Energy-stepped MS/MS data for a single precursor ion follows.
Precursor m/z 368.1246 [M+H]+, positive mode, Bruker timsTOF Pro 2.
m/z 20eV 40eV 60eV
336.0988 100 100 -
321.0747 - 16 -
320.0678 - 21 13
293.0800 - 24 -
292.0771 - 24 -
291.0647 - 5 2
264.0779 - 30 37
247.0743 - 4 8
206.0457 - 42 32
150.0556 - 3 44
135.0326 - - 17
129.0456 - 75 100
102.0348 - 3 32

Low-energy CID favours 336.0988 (C18H14N3O4+), whereas high-energy CID favours 129.0456 (C8H5N2+).
Assigned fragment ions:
336.0988 C18H14N3O4+; 320.0678 C17H10N3O4+; 264.0779 C15H10N3O2+; 206.0457 C10H8NO4+; 150.0556 C8H8NO2+; 129.0456 C8H5N2+; 102.0348 C7H4N+
Neutral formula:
C19H17N3O5
Elucidated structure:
COC(=O)c1cc(OC)c(OC)cc1NC(=O)c1cnc2ccccc2n1
